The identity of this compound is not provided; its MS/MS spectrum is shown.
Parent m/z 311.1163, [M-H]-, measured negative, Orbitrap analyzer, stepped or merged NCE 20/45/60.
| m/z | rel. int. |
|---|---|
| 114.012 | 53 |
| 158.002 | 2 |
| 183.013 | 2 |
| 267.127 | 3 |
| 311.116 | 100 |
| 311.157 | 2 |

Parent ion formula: C15H20ClN2O3-. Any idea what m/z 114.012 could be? C5H5ClN-. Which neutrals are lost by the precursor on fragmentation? CO2 (carbon dioxide) to 267.127. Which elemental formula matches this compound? C15H21ClN2O3. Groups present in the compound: carboxylic acid, amide, piperidine, aryl chloride. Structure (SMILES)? c1(C(=O)N2CCCC(C(C)(C)C(=O)O)C2)cc(Cl)cn1C.
